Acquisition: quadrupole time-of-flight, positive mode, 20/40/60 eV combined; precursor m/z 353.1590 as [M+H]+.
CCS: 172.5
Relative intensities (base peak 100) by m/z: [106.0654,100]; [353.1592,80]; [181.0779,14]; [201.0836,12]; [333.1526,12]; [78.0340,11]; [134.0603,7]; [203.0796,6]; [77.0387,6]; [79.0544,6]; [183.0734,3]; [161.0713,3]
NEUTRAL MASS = 352.1511
PRECURSOR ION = C17H20F3N4O+
FRAGMENTS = 333.1526 C17H19F2N4O+, 203.0796 C9H10F3N2+, 183.0734 C9H9F2N2+, 134.0603 C8H8NO+, 106.0654 C7H8N+, 78.0340 C5H4N+, 77.0387 C6H5+
NEUTRAL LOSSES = FH (hydrogen fluoride) to 333.1526
FORMULA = C17H19F3N4O
RDBE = 9
GROUPS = amide, pyridine, piperidine, imidazole, trifluoromethyl
SMILES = CCc1cccnc1C(=O)N1CCCC(c2ncc(C(F)(F)F)[nH]2)C1
NAME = 3-ethyl-2-{3-[5-(trifluoromethyl)-1H-imidazol-2-yl]piperidine-1-carbonyl}pyridine
